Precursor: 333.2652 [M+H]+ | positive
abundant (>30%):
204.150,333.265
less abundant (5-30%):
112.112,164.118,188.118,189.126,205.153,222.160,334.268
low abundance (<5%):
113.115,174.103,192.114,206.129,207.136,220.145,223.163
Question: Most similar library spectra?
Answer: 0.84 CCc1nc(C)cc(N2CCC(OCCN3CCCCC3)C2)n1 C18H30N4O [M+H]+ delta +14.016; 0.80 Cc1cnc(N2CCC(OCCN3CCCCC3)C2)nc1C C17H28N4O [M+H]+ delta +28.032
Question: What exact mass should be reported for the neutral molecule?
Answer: 332.2576
Question: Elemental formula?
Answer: C19H32N4O
Question: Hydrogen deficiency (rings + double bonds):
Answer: 6
Question: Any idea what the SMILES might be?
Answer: CC(C)(C)c1nccc(N2CCC(OCCN3CCCCC3)C2)n1
Question: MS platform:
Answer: Bruker timsTOF Pro 2
Question: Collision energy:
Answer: stepped 20/40/60 eV
Question: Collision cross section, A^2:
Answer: 187.2
